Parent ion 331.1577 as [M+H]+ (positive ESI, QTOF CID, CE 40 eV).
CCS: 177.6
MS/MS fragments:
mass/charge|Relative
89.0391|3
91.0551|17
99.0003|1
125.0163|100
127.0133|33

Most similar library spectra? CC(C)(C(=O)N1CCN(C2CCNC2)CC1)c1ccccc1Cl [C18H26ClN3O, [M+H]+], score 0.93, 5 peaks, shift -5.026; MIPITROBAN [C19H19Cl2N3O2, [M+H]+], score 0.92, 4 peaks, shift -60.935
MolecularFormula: C19H23ClN2O
Formula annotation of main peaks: 125.0163 C7H6Cl+; 91.0551 C7H7+
Give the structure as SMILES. CC(CCc1ccccc1)NC(=O)N(C)Cc1ccc(Cl)cc1
